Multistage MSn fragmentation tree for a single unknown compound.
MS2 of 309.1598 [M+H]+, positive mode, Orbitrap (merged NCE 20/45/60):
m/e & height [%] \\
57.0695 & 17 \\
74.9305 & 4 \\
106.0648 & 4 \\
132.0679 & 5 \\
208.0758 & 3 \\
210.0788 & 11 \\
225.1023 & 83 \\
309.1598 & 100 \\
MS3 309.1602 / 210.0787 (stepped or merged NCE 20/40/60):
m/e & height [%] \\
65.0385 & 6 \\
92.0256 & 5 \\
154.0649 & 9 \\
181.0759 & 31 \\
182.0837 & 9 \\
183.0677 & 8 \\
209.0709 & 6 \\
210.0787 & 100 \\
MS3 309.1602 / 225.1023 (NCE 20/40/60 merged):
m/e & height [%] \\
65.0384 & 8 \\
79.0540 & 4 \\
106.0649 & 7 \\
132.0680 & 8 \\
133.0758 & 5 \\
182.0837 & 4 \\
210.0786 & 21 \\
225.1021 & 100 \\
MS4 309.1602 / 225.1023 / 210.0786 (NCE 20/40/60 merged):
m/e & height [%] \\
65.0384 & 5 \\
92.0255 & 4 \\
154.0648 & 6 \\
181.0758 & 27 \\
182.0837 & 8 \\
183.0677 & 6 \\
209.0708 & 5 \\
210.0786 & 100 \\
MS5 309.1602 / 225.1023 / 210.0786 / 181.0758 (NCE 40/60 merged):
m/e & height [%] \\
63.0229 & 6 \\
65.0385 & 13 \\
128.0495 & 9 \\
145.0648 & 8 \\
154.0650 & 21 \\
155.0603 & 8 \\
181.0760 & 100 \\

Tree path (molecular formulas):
C19H21N2O2+, minus C6H11O gives C13H10N2O+
C19H21N2O2+, minus C5H8O gives C14H13N2O+, minus CH3 gives C13H10N2O+, minus CHO gives C12H9N2+
{"formula": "C19H20N2O2", "smiles": "o1c(-c2cccc(NC(=O)CC(C)C)c2C)nc2ccccc12"}
